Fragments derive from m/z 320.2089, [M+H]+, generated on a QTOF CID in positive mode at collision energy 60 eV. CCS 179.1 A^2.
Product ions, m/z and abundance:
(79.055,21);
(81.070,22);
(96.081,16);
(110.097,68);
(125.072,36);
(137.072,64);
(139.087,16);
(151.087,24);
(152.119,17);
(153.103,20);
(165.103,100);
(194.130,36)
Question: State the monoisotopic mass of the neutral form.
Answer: 319.2008
Question: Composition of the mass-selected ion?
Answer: C16H26N5O2+
Question: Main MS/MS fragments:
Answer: 165.103 C9H13N2O+; 137.072 C7H9N2O+; 110.097 C7H12N+
Question: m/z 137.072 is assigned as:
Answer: C7H9N2O+
Question: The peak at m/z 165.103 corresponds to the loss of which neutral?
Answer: C7H13N3O
Question: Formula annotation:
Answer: C16H25N5O2
Question: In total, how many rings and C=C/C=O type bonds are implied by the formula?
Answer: 7
Question: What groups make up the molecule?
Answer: tertiary amine; piperidine
Question: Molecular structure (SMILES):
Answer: C1(C)C(c2nnc(C)o2)CCCN1Cc1nc(CC(C)C)no1
